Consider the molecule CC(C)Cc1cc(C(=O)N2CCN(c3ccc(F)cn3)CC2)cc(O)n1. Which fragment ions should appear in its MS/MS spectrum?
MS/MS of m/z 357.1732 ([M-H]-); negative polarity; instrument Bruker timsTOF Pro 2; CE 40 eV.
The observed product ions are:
- Big peaks [above 30% of base peak]: 150.0926 [C9H12NO-]	219.1145 [C12H15N2O2-]	357.1741 [C19H22FN4O2-]
- Mid-size peaks [5-30%]: 122.0981	137.0520 [C7H6FN2-]	177.0671 [C9H9N2O2-]	245.1119	315.1260 [C16H16FN4O2-]	329.1789 [C18H22FN4O-]
- Small peaks [below 5%]: 108.0456 [C6H6NO-]	111.0363 [C5H4FN2-]	192.1035 [C11H14NO2-]	203.0621	205.1350 [C12H17N2O-]	288.1165	314.1194 [C16H15FN4O2-]
CCS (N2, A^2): 198.9
